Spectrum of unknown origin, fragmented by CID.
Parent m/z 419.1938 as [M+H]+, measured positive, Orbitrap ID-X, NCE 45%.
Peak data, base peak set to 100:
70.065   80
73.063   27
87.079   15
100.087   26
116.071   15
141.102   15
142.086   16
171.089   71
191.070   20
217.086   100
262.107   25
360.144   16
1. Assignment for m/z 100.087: C4H10N3+
2. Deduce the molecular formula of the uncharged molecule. C20H26N4O6
3. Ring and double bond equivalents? 10
4. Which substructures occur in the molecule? carboxylic acid; amide; guanidine; benzene ring
5. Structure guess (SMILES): CCc1cc(=O)oc2cc(OC(C)C(=O)NC(CCCN=C(N)N)C(=O)O)ccc12
6. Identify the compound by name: EiM08-08824
